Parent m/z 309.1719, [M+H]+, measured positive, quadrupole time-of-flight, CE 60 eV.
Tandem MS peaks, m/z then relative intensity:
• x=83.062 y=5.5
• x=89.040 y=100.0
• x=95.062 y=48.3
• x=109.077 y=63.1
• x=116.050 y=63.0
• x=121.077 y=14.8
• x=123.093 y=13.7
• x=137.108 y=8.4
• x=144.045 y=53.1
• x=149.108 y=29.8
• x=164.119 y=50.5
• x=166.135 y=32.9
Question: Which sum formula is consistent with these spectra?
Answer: C18H20N4O
Question: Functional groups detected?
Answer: amide; benzene ring; indole; piperidine; pyrazole
Question: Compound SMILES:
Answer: Cc1cc(C2CCN(C(=O)c3cc4ccccc4[nH]3)CC2)[nH]n1
